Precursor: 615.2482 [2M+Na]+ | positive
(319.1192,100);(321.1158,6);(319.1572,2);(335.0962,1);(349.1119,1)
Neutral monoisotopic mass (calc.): 296.1292. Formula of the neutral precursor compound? C15H21ClN2O2. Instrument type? Bruker timsTOF Pro 2. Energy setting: 20/40/60 eV combined. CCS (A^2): 232.3.
